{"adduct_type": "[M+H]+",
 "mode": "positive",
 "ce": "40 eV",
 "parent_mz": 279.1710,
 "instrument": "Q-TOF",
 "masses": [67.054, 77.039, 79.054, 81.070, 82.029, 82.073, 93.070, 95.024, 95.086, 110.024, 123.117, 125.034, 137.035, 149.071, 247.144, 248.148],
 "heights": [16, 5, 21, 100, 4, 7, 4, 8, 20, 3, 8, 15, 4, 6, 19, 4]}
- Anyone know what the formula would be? C15H22N2O3
- Fragment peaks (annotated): 95.086 C7H11+, 81.070 C6H9+, 79.054 C6H7+
- Compound: 4-(2-cyclopentylpyrrolidine-1-carbonyl)-3-(methoxymethyl)-1,2-oxazole
- Structure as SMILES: COCc1nocc1C(=O)N1CCCC1C1CCCC1
